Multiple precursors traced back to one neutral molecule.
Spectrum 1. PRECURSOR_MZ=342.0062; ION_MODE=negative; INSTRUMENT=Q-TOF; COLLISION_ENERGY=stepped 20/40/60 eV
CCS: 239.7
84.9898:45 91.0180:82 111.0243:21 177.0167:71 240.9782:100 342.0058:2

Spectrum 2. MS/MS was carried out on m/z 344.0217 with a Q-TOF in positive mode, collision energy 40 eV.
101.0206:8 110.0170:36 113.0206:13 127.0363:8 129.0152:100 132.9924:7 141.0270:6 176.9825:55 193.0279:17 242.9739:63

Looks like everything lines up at 343.0135 from 342.0062 as [M-H]-; 343.0144 from 344.0217 as [M+H]+ neutral.
Suggest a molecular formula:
C11H9F4NO5S
Fragment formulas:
from the [M-H]- precursor, 91.0180 C6H3O-, 84.9898 CF3O-
Which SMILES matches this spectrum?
Fc1cccc(OC(F)(F)F)c1S(=O)(=O)N1CCC1C(=O)O
